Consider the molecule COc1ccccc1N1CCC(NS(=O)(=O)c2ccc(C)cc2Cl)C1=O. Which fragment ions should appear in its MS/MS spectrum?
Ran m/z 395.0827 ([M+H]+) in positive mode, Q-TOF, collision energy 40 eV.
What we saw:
large (above 30% of base peak): m/z 121.0523, 136.0759, 172.9825
medium (5-30%): m/z 120.0447, 125.0155, 135.0681, 141.0106, 162.0916
small (below 5%): m/z 123.0679, 130.0651, 134.0602, 151.0626, 153.0216, 160.0765, 161.0836, 188.9773
CCS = 188.1
